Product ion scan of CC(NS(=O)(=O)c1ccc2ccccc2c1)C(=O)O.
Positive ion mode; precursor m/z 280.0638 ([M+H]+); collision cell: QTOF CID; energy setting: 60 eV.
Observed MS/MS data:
77.039:12[C6H5+] 101.039:4 126.046:22[C10H6+] 127.055:100[C10H7+]
